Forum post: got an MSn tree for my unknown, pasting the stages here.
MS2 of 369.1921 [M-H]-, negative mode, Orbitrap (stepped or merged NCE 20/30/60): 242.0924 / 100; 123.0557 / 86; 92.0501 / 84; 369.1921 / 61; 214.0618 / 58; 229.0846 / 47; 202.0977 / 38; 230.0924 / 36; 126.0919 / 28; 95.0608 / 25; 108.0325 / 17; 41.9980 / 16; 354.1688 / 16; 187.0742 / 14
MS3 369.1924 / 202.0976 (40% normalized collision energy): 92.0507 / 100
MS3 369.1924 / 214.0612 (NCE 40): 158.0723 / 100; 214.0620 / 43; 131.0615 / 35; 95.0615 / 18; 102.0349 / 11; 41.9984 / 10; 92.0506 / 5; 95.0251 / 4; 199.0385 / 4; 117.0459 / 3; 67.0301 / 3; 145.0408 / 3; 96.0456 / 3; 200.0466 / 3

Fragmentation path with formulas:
C20H25N4O3-, minus C9H13NO2 gives C11H12N3O-
C20H25N4O3-, minus C9H17NO gives C11H8N3O2-
{"formula": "C20H26N4O3", "smiles": "Cc1c(NC(=O)CNC(=O)C2CCCCC2)c(=O)n(-c2ccccc2)n1C"}
